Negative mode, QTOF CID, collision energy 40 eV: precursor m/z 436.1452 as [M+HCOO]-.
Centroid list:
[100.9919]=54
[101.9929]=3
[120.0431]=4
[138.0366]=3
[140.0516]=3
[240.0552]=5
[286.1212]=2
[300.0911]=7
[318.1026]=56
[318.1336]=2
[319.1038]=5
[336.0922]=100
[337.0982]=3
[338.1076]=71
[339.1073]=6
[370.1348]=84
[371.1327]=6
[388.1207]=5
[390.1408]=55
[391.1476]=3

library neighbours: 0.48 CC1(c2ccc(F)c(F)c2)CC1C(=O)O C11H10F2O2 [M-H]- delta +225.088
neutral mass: 391.1474
formula: C17H24ClF2N3O3
fragments: 390.1408 C17H23ClF2N3O3-; 338.1076 C16H18ClFN3O2-; 336.0922 C16H16ClFN3O2-
groups: amide; alcohol; methoxy; pyrazole; aryl chloride
smiles: COC1(C(=O)NC2CC(Cn3cc(Cl)cn3)CC2O)CCC(F)(F)CC1
